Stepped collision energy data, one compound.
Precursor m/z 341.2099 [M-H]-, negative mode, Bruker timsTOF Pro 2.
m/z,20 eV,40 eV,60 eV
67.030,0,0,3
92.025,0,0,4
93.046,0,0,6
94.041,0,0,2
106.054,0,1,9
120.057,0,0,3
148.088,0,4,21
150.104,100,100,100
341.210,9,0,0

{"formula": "C18H26N6O", "smiles": "O=C(NCc1ccn(C2CCCC2)n1)N1CCCCC1c1ncc[nH]1", "name": "N-[(1-cyclopentyl-1H-pyrazol-3-yl)methyl]-2-(1H-imidazol-2-yl)piperidine-1-carboxamide"}
